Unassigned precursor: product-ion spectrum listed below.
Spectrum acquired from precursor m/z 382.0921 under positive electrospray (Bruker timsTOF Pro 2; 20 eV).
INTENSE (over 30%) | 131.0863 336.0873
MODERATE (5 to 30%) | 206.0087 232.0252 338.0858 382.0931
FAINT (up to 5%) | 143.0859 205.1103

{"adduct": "[M+H]+", "formula": "C18H17F2NO4S", "smiles": "O=C(O)C1(c2ccccc2)CCN(S(=O)(=O)c2ccc(F)c(F)c2)CC1"}
